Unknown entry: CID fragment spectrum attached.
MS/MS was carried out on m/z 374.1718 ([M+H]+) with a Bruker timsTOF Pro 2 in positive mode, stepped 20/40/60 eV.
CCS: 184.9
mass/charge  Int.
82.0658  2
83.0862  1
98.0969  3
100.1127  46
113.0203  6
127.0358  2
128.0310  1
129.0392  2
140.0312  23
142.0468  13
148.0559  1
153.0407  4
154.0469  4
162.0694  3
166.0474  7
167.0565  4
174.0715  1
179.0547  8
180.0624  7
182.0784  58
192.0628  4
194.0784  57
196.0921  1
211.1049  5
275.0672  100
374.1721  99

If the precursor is [M+H]+, then M = 374.1718 - 1.0073 = 373.1645 Da.
Taking C17H25F2N3O2S from the 74 candidates at 10 ppm (+2.6 ppm error, RDBE 6).
Subformula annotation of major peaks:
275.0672 C11H13F2N2O2S+, loss of C6H13N
194.0784 C11H10F2N+, loss of C6H16N2O2S
182.0784 C10H10F2N+, loss of C7H16N2O2S
166.0474 C9H6F2N+, loss of C8H20N2O2S
142.0468 C7H6F2N+, loss of C10H20N2O2S
140.0312 C7H4F2N+, loss of C10H22N2O2S
100.1127 C6H14N+, loss of C11H12F2N2O2S
Putative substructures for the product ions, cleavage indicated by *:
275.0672 *S(=O)(=O)NCC1CCN(c2ccc(F)c(F)c2)C1
194.0784 *CC1CCN(c2ccc(F)c(F)c2)C1
182.0784 *C1CCN(c2ccc(F)c(F)c2)C1
166.0474 *CCN(C*)c1ccc(F)c(F)c1
Formula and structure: C17H25F2N3O2S; CC1CCCN(S(=O)(=O)NCC2CCN(c3ccc(F)c(F)c3)C2)C1
